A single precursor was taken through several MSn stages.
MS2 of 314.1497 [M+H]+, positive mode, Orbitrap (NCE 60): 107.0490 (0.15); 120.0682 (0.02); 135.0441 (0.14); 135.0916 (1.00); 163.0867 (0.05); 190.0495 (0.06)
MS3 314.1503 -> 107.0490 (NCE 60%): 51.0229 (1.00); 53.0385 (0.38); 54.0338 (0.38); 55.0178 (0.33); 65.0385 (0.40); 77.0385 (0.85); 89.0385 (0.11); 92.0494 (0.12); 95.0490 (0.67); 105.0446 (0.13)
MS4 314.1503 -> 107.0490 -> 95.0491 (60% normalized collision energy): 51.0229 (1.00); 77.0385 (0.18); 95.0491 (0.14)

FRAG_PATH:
C17H20N3O3+ -(C10H13N3O2)-> C7H7O+ -(C)-> C6H7O+
1. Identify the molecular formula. C17H19N3O3
2. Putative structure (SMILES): O=C(Cc1cn2c(n1)CCCC2)NCc1ccc(C(=O)O)cc1
3. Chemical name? 4-[(2-{5H,6H,7H,8H-imidazo[1,2-a]pyridin-2-yl}acetamido)methyl]benzoic acid
